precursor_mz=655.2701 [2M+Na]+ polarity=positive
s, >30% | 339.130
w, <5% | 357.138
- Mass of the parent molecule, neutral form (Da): 316.1399
- Composition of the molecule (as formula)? C15H19F3N2O2
- Index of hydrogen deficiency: 6
- Which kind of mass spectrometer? Bruker timsTOF Pro 2
- Which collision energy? 20 eV
- Collision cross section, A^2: 247.7
